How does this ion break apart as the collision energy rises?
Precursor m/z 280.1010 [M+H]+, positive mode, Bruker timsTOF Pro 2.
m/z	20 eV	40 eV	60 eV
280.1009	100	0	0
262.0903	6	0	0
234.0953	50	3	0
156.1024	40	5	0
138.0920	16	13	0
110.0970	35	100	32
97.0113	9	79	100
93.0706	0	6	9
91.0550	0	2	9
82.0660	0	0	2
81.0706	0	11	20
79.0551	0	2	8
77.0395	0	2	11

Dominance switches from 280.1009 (C14H18NO3S+) to 97.0113 (C5H5S+) across the collision energy range.
{"formula": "C14H17NO3S", "name": "rac-(3aR,6aR)-2-[2-(thiophen-3-yl)acetyl]-octahydrocyclopenta[c]pyrrole-3a-carboxylic acid", "smiles": "O=C(Cc1ccsc1)N1CC2CCCC2(C(=O)O)C1"}
